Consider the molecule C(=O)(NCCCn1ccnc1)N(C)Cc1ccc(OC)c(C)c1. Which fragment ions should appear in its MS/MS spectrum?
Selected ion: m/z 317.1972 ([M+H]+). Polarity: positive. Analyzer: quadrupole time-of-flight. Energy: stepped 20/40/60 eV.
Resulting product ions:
91.0547=0.11 | 119.0497=0.03 | 120.0574=0.04 | 135.0810=1.00 | 249.1604=0.27 | 317.1975=0.08
CCS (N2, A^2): 173.2
